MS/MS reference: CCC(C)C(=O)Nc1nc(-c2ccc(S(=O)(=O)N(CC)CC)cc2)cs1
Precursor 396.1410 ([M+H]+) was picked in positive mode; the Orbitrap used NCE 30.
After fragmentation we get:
mz: [57.070, 176.041, 312.084, 396.142]
intensity: [12.2, 3.0, 100.0, 3.8]
annotation: ["C4H9+", "C9H8N2S+", "C13H18N3O2S2+", "C18H26N3O3S2+"]
